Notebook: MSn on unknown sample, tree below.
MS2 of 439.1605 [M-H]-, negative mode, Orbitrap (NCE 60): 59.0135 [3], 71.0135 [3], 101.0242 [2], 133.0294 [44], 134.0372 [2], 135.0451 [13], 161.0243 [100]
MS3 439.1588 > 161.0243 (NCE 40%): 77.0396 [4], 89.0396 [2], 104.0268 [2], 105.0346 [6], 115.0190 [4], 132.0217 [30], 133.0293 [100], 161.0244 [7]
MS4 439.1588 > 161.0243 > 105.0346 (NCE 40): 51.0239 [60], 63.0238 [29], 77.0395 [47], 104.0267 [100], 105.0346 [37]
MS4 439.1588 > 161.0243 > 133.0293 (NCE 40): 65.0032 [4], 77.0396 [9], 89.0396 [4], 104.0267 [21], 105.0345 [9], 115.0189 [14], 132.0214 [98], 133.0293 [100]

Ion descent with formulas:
C21H27O10- -(C12H22O7)-> C9H5O3- -(C2O2)-> C7H5O-
C21H27O10- -(C12H22O7)-> C9H5O3- -(CO)-> C8H5O2-
{"formula": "C21H28O10", "smiles": "O=C(C=Cc1ccc(O)c(O)c1)OC1C(OC2CCCCC2O)OC(CO)C(O)C1O", "name": "Grandidentoside", "reported_from": "Populus grandidentata"}
